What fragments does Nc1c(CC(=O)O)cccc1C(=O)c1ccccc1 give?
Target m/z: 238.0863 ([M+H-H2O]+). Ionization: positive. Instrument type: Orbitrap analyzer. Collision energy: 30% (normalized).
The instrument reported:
#	Ion m/z	Relative intensity
1	105.0333	17
2	132.0441	3
3	150.0547	4
4	160.0390	7
5	210.0914	100
